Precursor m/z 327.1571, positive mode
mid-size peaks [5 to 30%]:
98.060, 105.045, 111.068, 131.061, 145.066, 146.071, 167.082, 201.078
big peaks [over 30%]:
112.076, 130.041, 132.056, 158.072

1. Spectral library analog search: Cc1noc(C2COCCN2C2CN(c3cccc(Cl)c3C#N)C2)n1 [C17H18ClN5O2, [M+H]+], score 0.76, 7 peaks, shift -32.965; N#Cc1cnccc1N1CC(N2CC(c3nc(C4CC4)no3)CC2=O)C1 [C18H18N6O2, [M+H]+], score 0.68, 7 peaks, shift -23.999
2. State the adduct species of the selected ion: [M+H]+
3. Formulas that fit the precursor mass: C16H18N6O2 (+2.1 ppm), C14H28FO3PS (+5.3 ppm), C15H25F3O2S (-8.9 ppm), C14H28Cl2N2O2 (-9.1 ppm); 48 CHNOPSFCl formulas within 10 ppm
4. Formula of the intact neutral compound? C16H18N6O2
5. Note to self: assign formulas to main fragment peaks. 158.072 C9H8N3+; 132.056 C7H6N3+; 130.041 C7H4N3+
6. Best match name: 3-{3-[3-(3-methyl-1,2,4-oxadiazol-5-yl)morpholin-4-yl]azetidin-1-yl}pyridine-2-carbonitrile
7. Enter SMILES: Cc1noc(C2COCCN2C2CN(c3cccnc3C#N)C2)n1
8. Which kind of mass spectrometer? Bruker timsTOF Pro 2
9. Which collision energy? 40 eV
10. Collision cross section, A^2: 179.2
